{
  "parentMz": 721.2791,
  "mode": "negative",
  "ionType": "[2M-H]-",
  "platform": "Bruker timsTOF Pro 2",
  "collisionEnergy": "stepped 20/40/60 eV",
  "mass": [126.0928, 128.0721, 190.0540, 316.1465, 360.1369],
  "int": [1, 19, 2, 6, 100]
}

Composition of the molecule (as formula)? C18H20FN3O4
Output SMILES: C1CCCC(C(=O)O)N1C(=O)CCc1nc(-c2ccc(C)c(F)c2)no1
So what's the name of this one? 1-{3-[3-(3-fluoro-4-methylphenyl)-1,2,4-oxadiazol-5-yl]propanoyl}piperidine-2-carboxylic acid
